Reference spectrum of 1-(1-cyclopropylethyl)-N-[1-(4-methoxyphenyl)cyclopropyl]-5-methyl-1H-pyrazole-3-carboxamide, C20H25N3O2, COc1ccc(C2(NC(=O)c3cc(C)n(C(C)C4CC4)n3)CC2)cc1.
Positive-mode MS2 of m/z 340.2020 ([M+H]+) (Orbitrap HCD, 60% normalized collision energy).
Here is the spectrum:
69.0695, 53; 91.0539, 100; 109.0393, 30; 110.0597, 65; 115.0538, 29; 127.0498, 76; 164.1067, 32; 201.0769, 25
